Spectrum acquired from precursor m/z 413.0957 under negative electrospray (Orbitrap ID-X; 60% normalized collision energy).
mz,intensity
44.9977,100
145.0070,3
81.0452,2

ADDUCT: [M+HCOO]-
FORMULA: C15H20N4O3S2
SMILES: Cn1ccnc1S(=O)(=O)C1CCN(C(=O)NCc2cccs2)CC1
